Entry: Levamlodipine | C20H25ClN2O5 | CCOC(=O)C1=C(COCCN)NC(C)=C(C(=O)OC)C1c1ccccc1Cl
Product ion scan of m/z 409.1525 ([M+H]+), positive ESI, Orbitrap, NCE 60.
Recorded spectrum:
peak	m/z (Th)	Rel. Int.
1	149.015	1000
2	165.010	917
3	142.065	749
4	44.049	747
5	170.060	732
6	137.015	702
7	176.034	495
8	178.042	447
9	208.060	438
10	220.052	418
11	143.073	392
12	206.037	275
13	232.053	270
14	260.047	192
15	184.076	188
16	115.054	183
